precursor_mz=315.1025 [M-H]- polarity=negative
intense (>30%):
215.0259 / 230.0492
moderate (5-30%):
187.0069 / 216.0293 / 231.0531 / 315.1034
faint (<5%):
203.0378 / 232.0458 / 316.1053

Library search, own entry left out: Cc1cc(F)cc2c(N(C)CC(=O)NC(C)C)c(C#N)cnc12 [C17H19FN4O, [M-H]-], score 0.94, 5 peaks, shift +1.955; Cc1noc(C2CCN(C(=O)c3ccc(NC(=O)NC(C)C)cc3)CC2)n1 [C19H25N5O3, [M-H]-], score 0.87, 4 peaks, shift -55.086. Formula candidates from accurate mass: C12H18FN4O3P (-0.9 ppm), C16H17ClN4O (+2.2 ppm), C14H22ClN2O2P (-3.1 ppm), C13H20F4O2S (-7.1 ppm), C17H12N6O (+8.0 ppm); 61 CHNOPSFCl formulas within 10 ppm. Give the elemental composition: C16H17ClN4O. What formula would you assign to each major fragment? 230.0492 C12H9ClN3-; 187.0069 C10H4ClN2-. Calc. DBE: 10. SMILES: CC(C)NC(=O)CN(C)c1c(C#N)cnc2ccc(Cl)cc12. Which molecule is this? 2-[(6-chloro-3-cyanoquinolin-4-yl)(methyl)amino]-N-(propan-2-yl)acetamide. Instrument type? Bruker timsTOF Pro 2. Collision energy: 20 eV. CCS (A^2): 168.5.
